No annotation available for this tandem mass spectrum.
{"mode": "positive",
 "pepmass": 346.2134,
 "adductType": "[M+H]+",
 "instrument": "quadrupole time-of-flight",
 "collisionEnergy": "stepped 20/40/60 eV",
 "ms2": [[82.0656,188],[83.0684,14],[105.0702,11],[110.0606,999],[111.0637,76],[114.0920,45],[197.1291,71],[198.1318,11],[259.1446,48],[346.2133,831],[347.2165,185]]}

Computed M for [M+H]+: 346.2134 - 1.0073 = 345.2061
My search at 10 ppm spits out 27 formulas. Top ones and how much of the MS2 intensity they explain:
C12H27N9OS +0.6 ppm, 83%
C17H32NO4P -2.2 ppm, 83%
C19H27N3O3 +2.6 ppm, 83%
Parsimony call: C19H27N3O3 (+2.6 ppm, RDBE 8) beats C12H27N9OS, which covers the fragments equally but needs more heteroatom kinds.
Which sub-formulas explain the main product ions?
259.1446 C15H19N2O2+, loss of morpholine (C4H9NO)
197.1291 C10H17N2O2+, loss of C9H11NO
114.0920 C6H12NO+, loss of C13H16N2O2
110.0606 C6H8NO+, loss of C13H20N2O2
82.0656 C5H8N+, loss of C14H20N2O3
Q: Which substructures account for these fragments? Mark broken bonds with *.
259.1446 *CCN1CC(NC(=O)Cc2ccccc2C)CC1=O
197.1291 *C1CC(=O)N(CCN2CCOCC2)C1
114.0920 *CCN1CCOCC1
110.0606 *CCN1CC(*)CC1=O
We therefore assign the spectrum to Cc1ccccc1CC(=O)NC1CC(=O)N(CCN2CCOCC2)C1, a compound of formula C19H27N3O3.
